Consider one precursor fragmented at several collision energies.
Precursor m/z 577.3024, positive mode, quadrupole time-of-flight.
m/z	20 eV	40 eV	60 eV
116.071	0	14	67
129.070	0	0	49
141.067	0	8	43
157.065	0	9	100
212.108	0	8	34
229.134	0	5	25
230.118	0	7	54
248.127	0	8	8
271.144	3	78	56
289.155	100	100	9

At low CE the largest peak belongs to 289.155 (C16H21N2O3+); by high CE, 157.065 (C11H9O+) is largest.
Adduct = [2M+H]+
Fragments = 289.155 C16H21N2O3+; 271.144 C16H19N2O2+; 230.118 C14H16NO2+; 229.134 C14H17N2O+; 212.108 C14H14NO+; 157.065 C11H9O+; 141.067 C6H9N2O2+; 129.070 C10H9+
Formula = C16H20N2O3
Smiles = CC(=O)N1CC(NC(=O)C2(O)CCc3ccccc3C2)C1
Name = N-(1-acetylazetidin-3-yl)-2-hydroxy-1,2,3,4-tetrahydronaphthalene-2-carboxamide
